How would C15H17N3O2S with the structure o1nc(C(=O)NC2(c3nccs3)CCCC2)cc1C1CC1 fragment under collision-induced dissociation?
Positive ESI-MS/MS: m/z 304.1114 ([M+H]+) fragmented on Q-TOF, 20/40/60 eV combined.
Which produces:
(67.054) 0.03, (86.006) 0.21, (98.006) 0.03, (124.022) 0.05, (150.038) 0.02
(152.054) 1.00, (154.050) 0.05, (304.112) 0.03
